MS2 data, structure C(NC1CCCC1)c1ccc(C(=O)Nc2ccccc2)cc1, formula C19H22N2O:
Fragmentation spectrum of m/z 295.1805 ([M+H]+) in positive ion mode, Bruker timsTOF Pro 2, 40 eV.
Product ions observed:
89.0387 87 C7H5+
90.0467 389 C7H6+
118.0418 999 C8H6O+
134.0607 35 C8H8NO+
155.0855 59 C12H11+
167.0750 100 C12H9N+
182.0969 357 C13H12N+
210.0911 78 C14H12NO+
